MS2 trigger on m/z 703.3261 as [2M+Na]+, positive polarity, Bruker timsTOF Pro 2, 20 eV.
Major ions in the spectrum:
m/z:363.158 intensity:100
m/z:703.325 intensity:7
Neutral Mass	340.1681
Formula	C14H24N6O2S
